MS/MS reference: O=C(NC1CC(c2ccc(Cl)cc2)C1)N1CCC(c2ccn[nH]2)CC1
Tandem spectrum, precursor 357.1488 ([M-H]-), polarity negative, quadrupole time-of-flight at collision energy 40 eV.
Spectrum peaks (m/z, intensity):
148.088:10[C8H10N3-] 150.104:100[C8H12N3-]
CCS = 187.2
